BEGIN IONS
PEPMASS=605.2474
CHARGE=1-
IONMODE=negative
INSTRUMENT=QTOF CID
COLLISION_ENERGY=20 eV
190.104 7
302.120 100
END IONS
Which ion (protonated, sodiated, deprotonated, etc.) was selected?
[2M-H]-
Exact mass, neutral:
303.1271
Empirical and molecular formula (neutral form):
C17H18FNO3
Peak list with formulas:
302.120 C17H17FNO3-, 190.104 C12H13FN-
RDBE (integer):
9
Translate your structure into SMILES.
O=C(O)C1CC1C(=O)N1CC2(CCCC2)c2c(F)cccc21
